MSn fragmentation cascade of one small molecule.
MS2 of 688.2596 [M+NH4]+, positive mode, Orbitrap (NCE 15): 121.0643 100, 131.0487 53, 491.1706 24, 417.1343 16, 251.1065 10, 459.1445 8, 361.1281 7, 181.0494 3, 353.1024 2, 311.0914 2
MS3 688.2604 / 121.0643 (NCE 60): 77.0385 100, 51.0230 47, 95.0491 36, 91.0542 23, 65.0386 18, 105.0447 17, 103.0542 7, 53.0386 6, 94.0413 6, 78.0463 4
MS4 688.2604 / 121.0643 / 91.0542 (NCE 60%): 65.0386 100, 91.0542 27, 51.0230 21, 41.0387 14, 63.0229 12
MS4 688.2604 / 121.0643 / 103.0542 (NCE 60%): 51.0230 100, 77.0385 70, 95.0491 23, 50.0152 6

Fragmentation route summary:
C34H42NO14+, minus C26H33NO13 gives C8H9O+, minus CH2O gives C7H7+
C34H42NO14+, minus C26H33NO13 gives C8H9O+, minus H2O gives C8H7+
- Candidate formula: C34H38O14
- Molecule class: Terpene glycosides
- Molecular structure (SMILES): O=C(OC)C1=COC(OC2OC(CO)C(O)C(O)C2O)C(=CCOC(=O)C=Cc2ccccc2)C1CC(=O)OCCc1ccc(O)cc1
